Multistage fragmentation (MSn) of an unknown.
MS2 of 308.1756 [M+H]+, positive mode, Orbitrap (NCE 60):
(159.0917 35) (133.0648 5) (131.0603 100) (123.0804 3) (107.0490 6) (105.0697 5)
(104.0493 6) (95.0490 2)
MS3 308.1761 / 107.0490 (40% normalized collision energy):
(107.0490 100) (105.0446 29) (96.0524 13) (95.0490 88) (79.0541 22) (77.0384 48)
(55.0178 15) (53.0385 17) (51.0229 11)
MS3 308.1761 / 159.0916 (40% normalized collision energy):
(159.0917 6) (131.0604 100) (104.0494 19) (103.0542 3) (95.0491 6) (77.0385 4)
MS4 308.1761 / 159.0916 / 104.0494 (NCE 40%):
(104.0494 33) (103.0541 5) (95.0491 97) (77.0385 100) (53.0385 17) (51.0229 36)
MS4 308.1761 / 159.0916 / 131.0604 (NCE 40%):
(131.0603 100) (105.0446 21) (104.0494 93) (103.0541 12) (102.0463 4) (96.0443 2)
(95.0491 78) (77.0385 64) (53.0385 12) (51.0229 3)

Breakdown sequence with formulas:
C19H22N3O+, minus C9H11NO gives C10H11N2+, minus C3H5N gives C7H6N+
C19H22N3O+, minus C9H11NO gives C10H11N2+, minus C2H4 gives C8H7N2+
1. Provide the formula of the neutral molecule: C19H21N3O
2. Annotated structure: CCn1nc(CNC(=O)c2cc(C)cc(C)c2)c2ccccc21
3. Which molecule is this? N-[(1-ethyl-1H-indazol-3-yl)methyl]-3,5-dimethylbenzamide
